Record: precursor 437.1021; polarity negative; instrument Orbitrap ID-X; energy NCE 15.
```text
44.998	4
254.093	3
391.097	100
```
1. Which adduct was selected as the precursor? [M+HCOO]-
2. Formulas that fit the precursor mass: C21H17ClN4O2 (-0.3 ppm), C13H20F4N2O5S (+2.5 ppm), C17H23F2O4PS (+4.1 ppm), C11H18ClFN10OS (-4.9 ppm); 92 CHNOPSFCl formulas within 5 ppm
3. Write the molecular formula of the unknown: C21H17ClN4O2
4. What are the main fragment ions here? 391.097 C21H16ClN4O2-
5. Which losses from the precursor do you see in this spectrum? CH2O2 (formic acid from the adduct) to 391.097
6. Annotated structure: O=C(c1cccc2[nH]ccc12)N1CCCC1c1nc(-c2cccc(Cl)c2)no1
7. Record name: 4-{2-[3-(3-CHLOROPHENYL)-1,2,4-OXADIAZOL-5-YL]PYRROLIDINE-1-CARBONYL}-1H-INDOLE
